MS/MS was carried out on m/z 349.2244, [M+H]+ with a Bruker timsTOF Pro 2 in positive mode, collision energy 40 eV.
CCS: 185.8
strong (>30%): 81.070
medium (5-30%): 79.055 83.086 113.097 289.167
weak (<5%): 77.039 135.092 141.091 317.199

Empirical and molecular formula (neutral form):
C18H28N4O3
What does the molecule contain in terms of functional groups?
amide; methoxy; pyrrolidine; pyrazole
Any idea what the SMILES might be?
CNC(=O)C1CN(C(=O)C2(CCOC)CCC2)CC1c1cnn(C)c1
